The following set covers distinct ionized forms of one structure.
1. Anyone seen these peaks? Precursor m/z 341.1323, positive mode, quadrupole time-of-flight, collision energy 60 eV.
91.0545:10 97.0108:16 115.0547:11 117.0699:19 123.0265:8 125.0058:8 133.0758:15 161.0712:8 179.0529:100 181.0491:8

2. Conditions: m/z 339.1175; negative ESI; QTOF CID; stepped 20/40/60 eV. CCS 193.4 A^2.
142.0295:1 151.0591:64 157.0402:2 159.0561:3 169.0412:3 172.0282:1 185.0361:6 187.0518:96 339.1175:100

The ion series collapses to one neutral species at 340.1250 from 341.1323 as [M+H]+, 340.1248 from 339.1175 as [M-H]-.
{"formula": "C19H20N2O2S", "fragments": "from the [M+H]+ precursor, 179.0529 C10H11OS+, 133.0758 C8H9N2+, 115.0547 C9H7+, 97.0108 C5H5S+, 91.0545 C7H7+", "smiles": "O=C1CCc2cc(NC(=O)c3cc4c(s3)CCCCC4)ccc2N1", "name": "N-(2-oxo-1,2,3,4-tetrahydroquinolin-6-yl)-4H,5H,6H,7H,8H-cyclohepta[b]thiophene-2-carboxamide"}
